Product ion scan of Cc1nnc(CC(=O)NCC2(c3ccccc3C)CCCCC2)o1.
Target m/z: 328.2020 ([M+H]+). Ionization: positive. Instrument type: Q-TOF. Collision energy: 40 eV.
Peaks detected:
m/z	77.0397	79.0542	95.0863	97.0401	103.0548	105.0703	125.0352	142.0617
Rel. Int.	4	4	10	5	3	100	43	27
Ion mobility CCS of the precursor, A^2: 179.2
